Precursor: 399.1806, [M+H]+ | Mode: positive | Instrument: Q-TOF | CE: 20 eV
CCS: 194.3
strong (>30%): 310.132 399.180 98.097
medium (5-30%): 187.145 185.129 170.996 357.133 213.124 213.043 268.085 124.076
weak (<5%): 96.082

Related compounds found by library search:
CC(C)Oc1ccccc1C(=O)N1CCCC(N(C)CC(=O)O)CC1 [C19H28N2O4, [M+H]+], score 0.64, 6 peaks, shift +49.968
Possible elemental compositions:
C9H20F6N10O (+1.9 ppm), C18H27ClN4O4 (+3.1 ppm), C27H26OS (+7.3 ppm), C13H30N6O4S2 (-9.2 ppm), C15H26F3N4O3P (+9.7 ppm); 108 CHNOPSFCl formulas within 10 ppm
Neutral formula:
C18H27ClN4O4
Structure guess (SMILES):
N(C)(CC(=O)O)C1CCCN(C(=O)Nc2cc(Cl)cnc2OC(C)C)CC1
